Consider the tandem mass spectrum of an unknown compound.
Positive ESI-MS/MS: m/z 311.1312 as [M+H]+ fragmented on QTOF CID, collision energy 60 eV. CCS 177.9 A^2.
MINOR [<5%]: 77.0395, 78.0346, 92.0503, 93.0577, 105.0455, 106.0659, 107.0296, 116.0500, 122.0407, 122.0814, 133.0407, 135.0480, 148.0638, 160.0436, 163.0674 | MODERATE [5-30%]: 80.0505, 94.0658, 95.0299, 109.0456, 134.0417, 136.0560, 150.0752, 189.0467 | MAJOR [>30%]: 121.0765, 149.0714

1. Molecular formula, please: C17H15FN4O
2. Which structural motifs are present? amide; benzene ring; pyridine; pyrazole; aryl fluoride
3. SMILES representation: Cc1ccc(NC(=O)c2ccn(-c3cccc(F)c3)n2)c(C)n1
4. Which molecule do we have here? N-(2,6-dimethylpyridin-3-yl)-1-(3-fluorophenyl)-1H-pyrazole-3-carboxamide
